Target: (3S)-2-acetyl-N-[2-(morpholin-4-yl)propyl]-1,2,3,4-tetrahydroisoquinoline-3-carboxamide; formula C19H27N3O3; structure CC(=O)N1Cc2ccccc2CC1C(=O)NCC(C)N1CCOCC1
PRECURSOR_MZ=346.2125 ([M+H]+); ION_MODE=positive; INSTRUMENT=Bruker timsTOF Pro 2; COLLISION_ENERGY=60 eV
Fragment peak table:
86.0604	11
105.0704	3
115.0549	4
117.0582	5
128.1076	2
130.0660	35
132.0816	100
CCS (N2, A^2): 178.0
